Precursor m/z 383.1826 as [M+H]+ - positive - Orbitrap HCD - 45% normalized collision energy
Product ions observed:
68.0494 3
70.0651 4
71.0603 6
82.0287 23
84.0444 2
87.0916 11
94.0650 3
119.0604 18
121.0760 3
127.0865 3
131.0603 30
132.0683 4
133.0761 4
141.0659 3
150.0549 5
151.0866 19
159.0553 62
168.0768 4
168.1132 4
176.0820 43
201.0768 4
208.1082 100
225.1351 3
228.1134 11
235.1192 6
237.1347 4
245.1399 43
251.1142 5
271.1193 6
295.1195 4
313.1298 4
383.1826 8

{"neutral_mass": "382.1753", "candidate_formulas": "C19H22N6O3 (0.0 ppm), C16H26ClF3N4O (+1.6 ppm), C17H35O3PS2 (-3.1 ppm); 41 CHNOPSFCl formulas within 5 ppm", "formula": "C19H22N6O3", "fragments": "245.1399 C13H17N4O+, 208.1082 C10H14N3O2+, 159.0553 C9H7N2O+", "smiles": "Cn1c(N2CCC(NC(=O)Cn3cnc4ccccc43)C2)cc(=O)n(C)c1=O"}
